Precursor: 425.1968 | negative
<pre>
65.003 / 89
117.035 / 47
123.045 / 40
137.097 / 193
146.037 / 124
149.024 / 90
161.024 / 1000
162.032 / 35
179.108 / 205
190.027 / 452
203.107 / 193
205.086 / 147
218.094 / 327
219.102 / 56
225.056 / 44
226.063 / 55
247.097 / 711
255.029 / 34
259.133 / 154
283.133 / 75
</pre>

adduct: [M-H]-
candidate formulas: C25H30O6 (-0.4 ppm), C26H31FO2S (+2.8 ppm), C14H32ClN8O3P (+4.0 ppm); 58 CHNOPSFCl formulas within 5 ppm
formula: C25H30O6
fragments: 247.097 C14H15O4-, 218.094 C13H14O3-, 205.086 C12H13O3-, 203.107 C13H15O2-, 190.027 C10H6O4-, 179.108 C11H15O2-, 161.024 C9H5O3-, 137.097 C9H13O-
class: Phenylpropanoids and polyketides / Isocoumarins and derivatives
smiles: CCCCCc1cc2cc(O)cc(Oc3c(O)cc(O)cc3CCCCC)c2c(=O)o1
instrument: Orbitrap ID-X
collision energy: NCE 60
